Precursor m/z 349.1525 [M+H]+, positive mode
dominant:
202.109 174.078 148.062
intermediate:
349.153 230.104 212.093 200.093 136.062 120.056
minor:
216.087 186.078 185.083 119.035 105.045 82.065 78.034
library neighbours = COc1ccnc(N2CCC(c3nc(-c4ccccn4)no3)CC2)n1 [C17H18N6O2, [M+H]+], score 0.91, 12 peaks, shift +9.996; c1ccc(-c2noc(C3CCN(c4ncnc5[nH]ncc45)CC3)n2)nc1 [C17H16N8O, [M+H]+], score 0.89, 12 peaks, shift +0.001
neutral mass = 348.1447
candidate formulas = C19H19F3N2O (+0.8 ppm), C17H16N8O (+1.5 ppm), C16H29ClN2S2 (-2.4 ppm); 67 CHNOPSFCl formulas within 10 ppm
formula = C17H16N8O
fragments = 202.109 C10H12N5+, 200.093 C10H10N5+, 185.083 C10H9N4+, 174.078 C8H8N5+, 148.062 C6H6N5+, 136.062 C5H6N5+, 120.056 C6H6N3+, 82.065 C5H8N+
smiles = C1CC(c2nc(-c3ccccn3)no2)CCN1c1ncnc2nc[nH]c12
instrument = Bruker timsTOF Pro 2
collision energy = 40 eV
ccs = 174.9
